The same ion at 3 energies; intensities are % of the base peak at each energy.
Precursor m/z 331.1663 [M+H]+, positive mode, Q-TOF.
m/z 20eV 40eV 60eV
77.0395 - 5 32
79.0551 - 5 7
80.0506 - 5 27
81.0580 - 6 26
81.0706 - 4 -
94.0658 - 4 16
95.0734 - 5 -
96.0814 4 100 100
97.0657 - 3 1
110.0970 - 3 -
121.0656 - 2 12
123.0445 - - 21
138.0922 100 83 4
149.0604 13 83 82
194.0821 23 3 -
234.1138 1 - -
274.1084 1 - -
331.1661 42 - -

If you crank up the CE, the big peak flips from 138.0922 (C8H12NO+) to 96.0814 (C6H10N+).
Q: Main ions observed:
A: 194.0821 C10H12NO3+, 149.0604 C9H9O2+, 138.0922 C8H12NO+, 123.0445 C7H7O2+, 121.0656 C8H9O+, 96.0814 C6H10N+, 94.0658 C6H8N+, 81.0580 C5H7N+
Q: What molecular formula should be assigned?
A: C18H22N2O4
Q: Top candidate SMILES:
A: Cc1noc(C)c1C(C)(C)NC(=O)Cc1ccc2c(c1)OCCO2
